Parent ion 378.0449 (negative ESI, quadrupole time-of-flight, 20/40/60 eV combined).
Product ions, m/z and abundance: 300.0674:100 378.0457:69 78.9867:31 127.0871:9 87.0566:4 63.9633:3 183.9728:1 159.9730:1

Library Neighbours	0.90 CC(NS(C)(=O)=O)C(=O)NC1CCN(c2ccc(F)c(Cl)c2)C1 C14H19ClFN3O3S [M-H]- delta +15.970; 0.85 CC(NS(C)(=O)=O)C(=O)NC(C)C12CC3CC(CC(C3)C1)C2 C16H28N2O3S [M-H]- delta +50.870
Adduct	[M-H]-
Formula	C14H19Cl2N3O3S
Smiles	CN(CC(=O)NC1CCN(c2ccc(Cl)cc2Cl)C1)S(C)(=O)=O
